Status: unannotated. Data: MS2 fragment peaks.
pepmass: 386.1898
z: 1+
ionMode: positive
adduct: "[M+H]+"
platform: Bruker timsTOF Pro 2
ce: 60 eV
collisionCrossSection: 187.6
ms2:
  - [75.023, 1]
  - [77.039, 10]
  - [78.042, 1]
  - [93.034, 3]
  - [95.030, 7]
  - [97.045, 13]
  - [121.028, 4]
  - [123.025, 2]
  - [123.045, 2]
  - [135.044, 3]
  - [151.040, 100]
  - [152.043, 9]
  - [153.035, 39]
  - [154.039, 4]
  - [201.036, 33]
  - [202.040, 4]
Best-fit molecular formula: C18H25F2N3O4. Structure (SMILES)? C1CN(C(=O)CCN(C)Cc2cc3c(cc2OC(F)F)OCO3)CCN1C.
